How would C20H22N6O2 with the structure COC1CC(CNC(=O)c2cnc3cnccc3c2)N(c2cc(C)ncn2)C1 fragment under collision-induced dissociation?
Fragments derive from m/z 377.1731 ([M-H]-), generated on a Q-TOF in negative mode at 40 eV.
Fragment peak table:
108.057,34 129.045,100 134.072,6 160.088,6 172.052,5 185.059,18 198.068,11 224.082,4 345.144,4
